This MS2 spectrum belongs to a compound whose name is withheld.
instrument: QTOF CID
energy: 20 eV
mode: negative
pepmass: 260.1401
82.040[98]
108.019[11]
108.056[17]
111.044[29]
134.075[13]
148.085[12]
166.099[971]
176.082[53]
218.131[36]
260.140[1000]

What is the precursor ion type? [M-H]-. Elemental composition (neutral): C14H19N3O2. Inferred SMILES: Cc1ccc(Cn2nccc2NC(=O)CC(C)C)o1.
